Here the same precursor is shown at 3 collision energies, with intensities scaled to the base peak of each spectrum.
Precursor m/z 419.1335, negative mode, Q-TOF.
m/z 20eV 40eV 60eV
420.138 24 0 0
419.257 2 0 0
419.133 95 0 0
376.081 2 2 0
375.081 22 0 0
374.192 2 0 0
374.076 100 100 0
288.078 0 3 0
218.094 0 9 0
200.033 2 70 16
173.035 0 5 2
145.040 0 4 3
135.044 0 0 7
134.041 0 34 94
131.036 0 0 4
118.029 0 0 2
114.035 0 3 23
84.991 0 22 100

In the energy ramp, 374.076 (C18H11F3N3O3-) starts as the base peak and 84.991 (CF3O-) ends as it.
Anyone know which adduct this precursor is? [M-H]-. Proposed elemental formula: C20H19F3N4O3. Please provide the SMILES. CN(C)C(=O)Nc1cccc(CNC(=O)c2cc3c(OC(F)(F)F)cccc3[nH]2)c1.
